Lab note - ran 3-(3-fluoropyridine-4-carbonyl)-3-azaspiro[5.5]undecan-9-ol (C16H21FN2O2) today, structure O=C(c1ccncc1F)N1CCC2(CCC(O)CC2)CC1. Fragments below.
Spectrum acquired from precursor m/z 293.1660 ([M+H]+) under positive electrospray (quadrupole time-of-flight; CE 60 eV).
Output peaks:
71.0298: 3, 77.0389: 15 <C6H5+>, 78.0339: 6 <C5H4N+>, 79.0545: 14 <C6H7+>, 91.0544: 16 <C7H7+>
93.0704: 7 <C7H9+>, 96.0247: 18 <C5H3FN+>, 98.0404: 100 <C5H5FN+>, 105.0700: 6 <C8H9+>, 124.0195: 26 <C6H3FNO+>
133.0752: 3 <C8H9N2+>, 161.0707: 3 <C9H9N2O+>
